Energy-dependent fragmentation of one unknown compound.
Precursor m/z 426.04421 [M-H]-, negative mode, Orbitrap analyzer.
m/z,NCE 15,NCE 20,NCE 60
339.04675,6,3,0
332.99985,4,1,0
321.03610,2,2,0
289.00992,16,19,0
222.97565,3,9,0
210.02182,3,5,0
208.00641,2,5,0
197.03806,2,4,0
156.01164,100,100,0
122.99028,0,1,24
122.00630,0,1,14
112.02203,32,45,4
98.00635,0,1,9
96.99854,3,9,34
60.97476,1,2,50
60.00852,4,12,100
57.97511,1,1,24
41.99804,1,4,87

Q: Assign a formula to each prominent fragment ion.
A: 122.99028 C6H3OS-, 122.00630 C6H4NS-, 112.02203 C5H6NS-, 96.99854 C4H3NS-, 60.00852 CH2NO2-, 57.97511 CNS-, 41.99804 CNO-
Q: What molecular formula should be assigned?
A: C16H17N3O7S2
Q: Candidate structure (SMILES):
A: O=C(O)C1=C(COC(N)=O)CSC2N1C(=O)C2(NC(=O)Cc1cccs1)OC
Q: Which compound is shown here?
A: cefoxitin
